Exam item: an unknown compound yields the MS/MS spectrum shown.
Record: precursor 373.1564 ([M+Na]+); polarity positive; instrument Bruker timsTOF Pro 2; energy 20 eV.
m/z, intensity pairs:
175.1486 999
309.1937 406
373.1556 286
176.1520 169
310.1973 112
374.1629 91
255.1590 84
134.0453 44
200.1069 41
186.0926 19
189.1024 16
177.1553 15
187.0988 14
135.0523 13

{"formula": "C18H26N2O3S", "groups": "sulfone, benzene ring", "smiles": "Cc1nnc(C(C)S(=O)(=O)Cc2c(C)cc(C(C)(C)C)cc2C)o1", "name": "2-{1-[(4-tert-butyl-2,6-dimethylphenyl)methanesulfonyl]ethyl}-5-methyl-1,3,4-oxadiazole"}
